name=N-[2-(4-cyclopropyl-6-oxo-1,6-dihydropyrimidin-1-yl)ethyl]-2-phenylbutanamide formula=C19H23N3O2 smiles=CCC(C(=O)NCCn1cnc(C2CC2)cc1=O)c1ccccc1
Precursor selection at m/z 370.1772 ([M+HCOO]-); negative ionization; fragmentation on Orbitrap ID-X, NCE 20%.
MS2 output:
- [44.998,100%]
- [135.056,20%]
- [324.172,19%]
